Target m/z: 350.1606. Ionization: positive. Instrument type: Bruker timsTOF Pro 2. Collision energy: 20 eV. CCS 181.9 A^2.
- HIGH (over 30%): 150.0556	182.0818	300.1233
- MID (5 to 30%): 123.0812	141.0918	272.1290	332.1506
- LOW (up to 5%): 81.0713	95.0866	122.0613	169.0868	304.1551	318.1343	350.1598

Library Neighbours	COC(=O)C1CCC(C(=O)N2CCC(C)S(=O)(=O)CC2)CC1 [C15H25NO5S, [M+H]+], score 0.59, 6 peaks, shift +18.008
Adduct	[M+H]+
Neutral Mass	349.1525
Formula	C18H23NO6
Precursor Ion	C18H24NO6+
Rdbe	8
Groups	carboxylic acid, ester, amide, methoxy, benzene ring
Smiles	COC(=O)c1cc(OC)ccc1NC(=O)CC1(C(=O)O)CCCCC1
